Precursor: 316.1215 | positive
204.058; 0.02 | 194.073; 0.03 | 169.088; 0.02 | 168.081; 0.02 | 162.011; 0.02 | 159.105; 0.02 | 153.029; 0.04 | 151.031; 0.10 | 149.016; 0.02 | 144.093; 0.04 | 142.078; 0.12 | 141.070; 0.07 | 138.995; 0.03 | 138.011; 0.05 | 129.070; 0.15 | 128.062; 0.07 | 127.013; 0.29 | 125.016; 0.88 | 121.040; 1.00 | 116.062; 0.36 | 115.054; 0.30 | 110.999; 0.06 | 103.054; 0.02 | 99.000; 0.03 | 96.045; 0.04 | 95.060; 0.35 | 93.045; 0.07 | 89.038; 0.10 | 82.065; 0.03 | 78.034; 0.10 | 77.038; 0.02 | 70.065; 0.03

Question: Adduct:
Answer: [M+H]+
Question: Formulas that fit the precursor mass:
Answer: C17H18ClN3O (+1.2 ppm), C13H19FN3O3P (-1.8 ppm), C9H16F3N5O4 (-3.9 ppm); 43 CHNOPSFCl formulas within 10 ppm
Question: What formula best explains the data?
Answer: C17H18ClN3O
Question: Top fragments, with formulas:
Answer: 125.016 C7H6Cl+, 121.040 C6H5N2O+, 116.062 C9H8+
Question: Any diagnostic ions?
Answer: 125.016 = chlorobenzyl
Question: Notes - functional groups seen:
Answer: urea; benzene ring; pyridine; piperidine; aryl chloride
Question: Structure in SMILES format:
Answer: O=C(Nc1ccncc1)N1CCCCC1c1ccc(Cl)cc1
Question: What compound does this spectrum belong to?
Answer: 2-(4-chlorophenyl)-N-(pyridin-4-yl)piperidine-1-carboxamide
Question: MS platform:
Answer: Bruker timsTOF Pro 2
Question: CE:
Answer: 60 eV
Question: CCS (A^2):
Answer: 175.1
